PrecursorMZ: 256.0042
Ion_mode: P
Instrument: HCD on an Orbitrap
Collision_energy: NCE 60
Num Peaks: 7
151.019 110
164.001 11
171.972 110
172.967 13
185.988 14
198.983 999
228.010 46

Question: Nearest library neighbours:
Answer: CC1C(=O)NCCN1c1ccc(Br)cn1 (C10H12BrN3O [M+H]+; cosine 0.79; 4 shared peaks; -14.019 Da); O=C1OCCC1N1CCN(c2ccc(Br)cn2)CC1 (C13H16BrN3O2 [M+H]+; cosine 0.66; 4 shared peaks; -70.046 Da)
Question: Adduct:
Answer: [M+H]+
Question: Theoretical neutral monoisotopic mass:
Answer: 254.9966
Question: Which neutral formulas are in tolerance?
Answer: C10H7Cl2N3O (+1.2 ppm), C8H5F4NO2S (-3.1 ppm), C7H3FN5O3P (+4.6 ppm); 14 CHNOPSFCl formulas within 5 ppm
Question: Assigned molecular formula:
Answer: C10H7Cl2N3O
Question: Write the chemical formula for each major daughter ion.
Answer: 228.010 C9H8Cl2N3+, 198.983 C8H5Cl2N2+, 171.972 C7H4Cl2N+, 151.019 C8H6ClN+
Question: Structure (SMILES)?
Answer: O=C1CN2Cc3c(ccc(Cl)c3Cl)NC2=N1
Question: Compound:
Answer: anagrelide
